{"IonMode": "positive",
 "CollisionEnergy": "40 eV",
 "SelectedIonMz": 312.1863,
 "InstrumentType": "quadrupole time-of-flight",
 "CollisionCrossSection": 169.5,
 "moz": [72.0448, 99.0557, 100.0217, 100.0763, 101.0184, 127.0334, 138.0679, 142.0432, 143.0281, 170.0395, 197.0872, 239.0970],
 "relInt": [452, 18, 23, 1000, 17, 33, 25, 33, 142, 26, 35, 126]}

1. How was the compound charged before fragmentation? [M+H]+
2. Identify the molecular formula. C14H25N5OS
3. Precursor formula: C14H26N5OS+
4. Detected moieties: urea, piperazine
5. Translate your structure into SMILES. CCN(CC)C(=O)N1CCN(c2nc(C(C)C)ns2)CC1
